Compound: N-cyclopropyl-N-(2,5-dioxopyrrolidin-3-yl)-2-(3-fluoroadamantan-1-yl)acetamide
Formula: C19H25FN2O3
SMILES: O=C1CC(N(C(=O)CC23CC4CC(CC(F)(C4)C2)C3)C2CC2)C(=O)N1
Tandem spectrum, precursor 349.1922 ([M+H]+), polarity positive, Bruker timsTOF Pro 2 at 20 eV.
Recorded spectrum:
strong (>30%): 195.118 [C12H16FO+] 206.099 [C12H13FNO+] 153.107 [C10H14F+] 349.193 [C19H26FN2O3+] 167.122 [C11H16F+] 155.084 [C12H11+]
medium (5-30%): 169.066 172.019 194.039 171.087
weak (<5%): 71.031 278.022 309.188
Collision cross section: 196.5
